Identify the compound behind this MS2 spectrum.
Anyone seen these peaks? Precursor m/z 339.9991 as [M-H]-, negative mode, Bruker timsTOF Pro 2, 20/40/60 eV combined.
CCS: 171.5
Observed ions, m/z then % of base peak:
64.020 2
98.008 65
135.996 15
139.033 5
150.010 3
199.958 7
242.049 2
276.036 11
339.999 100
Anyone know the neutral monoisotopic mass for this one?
341.0059
Deduce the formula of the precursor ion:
C13H11ClN3O2S2-
Product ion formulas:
199.958 C7H3ClNO2S-; 139.033 C6H7N2S-; 135.996 C7H3ClN-; 98.008 C4H4NS-
What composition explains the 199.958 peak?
C7H3ClNO2S-
What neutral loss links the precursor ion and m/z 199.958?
C6H8N2S
Chemical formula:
C13H12ClN3O2S2
What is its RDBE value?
9
Annotated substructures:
nitrile; sulfonamide; benzene ring; thiazole; aryl chloride
SMILES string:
Cc1cnc(C(C)NS(=O)(=O)c2cc(Cl)ccc2C#N)s1
